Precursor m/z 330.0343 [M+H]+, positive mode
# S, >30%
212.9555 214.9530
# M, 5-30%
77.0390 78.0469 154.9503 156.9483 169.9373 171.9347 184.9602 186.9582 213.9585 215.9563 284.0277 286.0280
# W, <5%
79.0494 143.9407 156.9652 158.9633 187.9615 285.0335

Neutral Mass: 329.0263
Formula: C13H16BrNO4
Fragments: 212.9555 C8H6BrO2+, 184.9602 C7H6BrO+, 169.9373 C6H3BrO+, 154.9503 C6H4Br+, 78.0469 C6H6+
Groups: carboxylic acid; amide; methoxy; benzene ring; aryl bromide
Smiles: C(=O)(O)C(NC(=O)c1cc(OC)ccc1Br)C(C)C
Name: 2-[(2-bromo-5-methoxyphenyl)formamido]-3-methylbutanoic acid
Instrument: Bruker timsTOF Pro 2
Collision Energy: 20/40/60 eV combined
Ccs: 162.4
